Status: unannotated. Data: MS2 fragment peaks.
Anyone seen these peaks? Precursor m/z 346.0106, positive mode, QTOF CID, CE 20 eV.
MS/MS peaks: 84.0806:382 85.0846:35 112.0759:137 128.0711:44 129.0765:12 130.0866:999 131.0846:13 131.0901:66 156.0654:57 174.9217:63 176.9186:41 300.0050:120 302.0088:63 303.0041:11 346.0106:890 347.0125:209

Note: [M+H]+ assumed; M = 346.0106 - 1.0073 = 345.0033 Da.
Allowing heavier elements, C13H16BrNO3S fits at -0.3 ppm (RDBE 6).
Annotated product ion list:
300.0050 C12H15BrNOS+, loss of formic acid (or H2O + CO) (CH2O2)
174.9217 C5H4BrS+, loss of C8H13NO3
130.0866 C6H12NO2+, loss of C7H5BrOS
112.0759 C6H10NO+, loss of C7H7BrO2S
84.0806 C5H10N+, loss of C8H7BrO3S
Fragment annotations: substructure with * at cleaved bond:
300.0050 *C1(C)CCN(C(=O)CCc2cc(Br)cs2)C1
174.9217 *Cc1cc(Br)cs1
130.0866 *N1CCC(C)(C(=O)O)C1
84.0806 *N1CCC(*)(C)C1
The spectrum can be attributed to 1-[3-(4-bromothiophen-2-yl)propanoyl]-3-methylpyrrolidine-3-carboxylic acid, C13H16BrNO3S, C(=O)(CCc1cc(Br)cs1)N1CCC(C)(C(=O)O)C1.
